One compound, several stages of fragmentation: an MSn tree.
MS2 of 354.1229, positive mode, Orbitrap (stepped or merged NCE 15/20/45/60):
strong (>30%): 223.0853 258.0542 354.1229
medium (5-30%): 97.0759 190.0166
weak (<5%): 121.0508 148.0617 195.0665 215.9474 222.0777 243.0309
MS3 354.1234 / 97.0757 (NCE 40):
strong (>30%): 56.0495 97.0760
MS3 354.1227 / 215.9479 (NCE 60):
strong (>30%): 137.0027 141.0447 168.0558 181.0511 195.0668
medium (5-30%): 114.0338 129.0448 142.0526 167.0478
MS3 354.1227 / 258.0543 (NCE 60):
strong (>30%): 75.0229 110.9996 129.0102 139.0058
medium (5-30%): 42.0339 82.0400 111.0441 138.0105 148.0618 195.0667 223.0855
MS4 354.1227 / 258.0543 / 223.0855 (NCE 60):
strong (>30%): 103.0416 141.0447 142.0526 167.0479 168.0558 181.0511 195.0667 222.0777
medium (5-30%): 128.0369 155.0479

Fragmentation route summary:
C17H17ClN7+, minus C12H8ClN5 gives C5H9N2+
C17H17ClN7+, minus C5H8N2 gives C12H9ClN5+, minus Cl gives C12H9N5+
- Which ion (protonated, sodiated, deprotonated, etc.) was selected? [M+H]+
- What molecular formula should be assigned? C17H16ClN7
- Which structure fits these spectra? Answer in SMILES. Cc1cc(C)n(-c2nc(Nc3ccc(Cl)cc3)c3ncn(C)c3n2)n1
